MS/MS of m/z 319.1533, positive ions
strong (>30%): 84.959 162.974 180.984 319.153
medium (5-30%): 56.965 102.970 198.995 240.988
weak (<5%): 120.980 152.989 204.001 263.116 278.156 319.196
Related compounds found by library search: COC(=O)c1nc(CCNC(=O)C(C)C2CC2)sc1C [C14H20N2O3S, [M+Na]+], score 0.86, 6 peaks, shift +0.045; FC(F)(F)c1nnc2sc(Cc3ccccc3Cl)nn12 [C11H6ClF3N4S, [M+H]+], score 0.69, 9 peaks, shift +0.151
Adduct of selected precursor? [M+Na]+
Formula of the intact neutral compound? C17H20N4O
Identify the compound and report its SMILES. O=C(c1ccccc1)N1CCC(Cn2cc(C3CC3)nn2)C1
MS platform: Orbitrap ID-X
Which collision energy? merged NCE 20/30/60
